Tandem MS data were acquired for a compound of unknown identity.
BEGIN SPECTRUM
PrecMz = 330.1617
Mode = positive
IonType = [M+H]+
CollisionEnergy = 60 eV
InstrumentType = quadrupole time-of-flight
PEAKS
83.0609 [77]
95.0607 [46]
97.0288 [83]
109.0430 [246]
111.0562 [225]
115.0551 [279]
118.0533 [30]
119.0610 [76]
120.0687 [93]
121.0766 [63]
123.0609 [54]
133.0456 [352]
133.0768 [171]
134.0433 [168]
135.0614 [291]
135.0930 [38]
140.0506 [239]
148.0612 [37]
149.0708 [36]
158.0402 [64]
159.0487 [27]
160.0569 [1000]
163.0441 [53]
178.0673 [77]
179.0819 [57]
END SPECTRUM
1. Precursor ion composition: C18H21FN3O2+
2. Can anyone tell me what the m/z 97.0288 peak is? C5H5O2+
3. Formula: C18H20FN3O2
4. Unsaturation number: 10
5. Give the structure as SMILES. c1(F)ccc2c(c1)CCN(C(=O)C1CCOC1c1nccn1C)C2
6. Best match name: 6-fluoro-2-[(2R,3R)-2-(1-methyl-1H-imidazol-2-yl)oxolane-3-carbonyl]-1,2,3,4-tetrahydroisoquinoline
